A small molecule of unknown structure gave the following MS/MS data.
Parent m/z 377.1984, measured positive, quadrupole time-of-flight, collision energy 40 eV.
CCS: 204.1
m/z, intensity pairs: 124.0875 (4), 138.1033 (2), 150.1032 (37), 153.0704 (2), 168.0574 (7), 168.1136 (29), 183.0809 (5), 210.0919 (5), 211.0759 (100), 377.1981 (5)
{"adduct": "[M+H]+", "formula": "C22H24N4O2", "smiles": "c1(-c2ccccc2)cc(C(=O)NC2CCc3nc(CC)nn3C2)ccc1OC"}
